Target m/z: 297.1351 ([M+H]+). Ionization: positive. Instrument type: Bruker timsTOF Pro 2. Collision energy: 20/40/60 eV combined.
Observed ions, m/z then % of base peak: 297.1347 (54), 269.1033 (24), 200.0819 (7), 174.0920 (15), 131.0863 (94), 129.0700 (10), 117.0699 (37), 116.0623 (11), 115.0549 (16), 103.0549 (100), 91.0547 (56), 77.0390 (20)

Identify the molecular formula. C16H16N4O2
Translate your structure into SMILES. Cc1nc(Cc2noc(C3(c4ccccc4)CCC3)n2)no1
